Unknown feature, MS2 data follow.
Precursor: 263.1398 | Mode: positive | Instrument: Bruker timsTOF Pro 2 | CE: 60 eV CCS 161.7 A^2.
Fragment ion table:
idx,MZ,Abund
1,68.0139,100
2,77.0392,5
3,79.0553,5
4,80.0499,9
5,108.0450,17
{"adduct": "[M+H]+", "formula": "C14H18N2O3", "groups": "amide", "smiles": "O=C(c1conc1C1CC1)N1CC(C2CCOC2)C1"}
